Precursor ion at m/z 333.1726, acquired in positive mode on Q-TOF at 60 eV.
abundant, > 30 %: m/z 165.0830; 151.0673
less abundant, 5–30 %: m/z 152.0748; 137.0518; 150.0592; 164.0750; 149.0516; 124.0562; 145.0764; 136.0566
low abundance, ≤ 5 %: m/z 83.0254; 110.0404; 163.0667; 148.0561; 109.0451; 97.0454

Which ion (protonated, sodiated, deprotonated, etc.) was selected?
[M+H]+
Formulas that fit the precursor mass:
C10H21FN10S (-0.7 ppm), C17H21FN4O2 (+1.4 ppm), C20H20N4O (+4.9 ppm), C14H27F3O3S (+6.1 ppm), C12H24N6O3S (+6.8 ppm); 40 CHNOPSFCl formulas within 10 ppm
What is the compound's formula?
C17H21FN4O2
Which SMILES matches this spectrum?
CCCN1CCN(C(=O)CCc2nc(C)no2)c2cc(F)ccc21
